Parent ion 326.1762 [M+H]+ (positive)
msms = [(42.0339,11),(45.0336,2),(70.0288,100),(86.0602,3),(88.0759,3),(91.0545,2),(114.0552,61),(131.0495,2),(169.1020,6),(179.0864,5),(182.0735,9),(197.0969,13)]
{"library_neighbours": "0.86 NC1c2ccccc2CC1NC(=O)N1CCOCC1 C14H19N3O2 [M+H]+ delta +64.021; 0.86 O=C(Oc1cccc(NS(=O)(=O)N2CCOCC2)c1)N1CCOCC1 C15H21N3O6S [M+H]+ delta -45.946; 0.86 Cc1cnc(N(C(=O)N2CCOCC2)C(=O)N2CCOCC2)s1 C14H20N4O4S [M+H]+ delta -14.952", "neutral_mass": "325.1678", "formula": "C20H23NO3", "smiles": "Cc1ccc(C(CC(=O)N2CCOCC2)c2ccccc2)c(O)c1", "instrument": "Orbitrap ID-X", "collision_energy": "NCE 60%"}
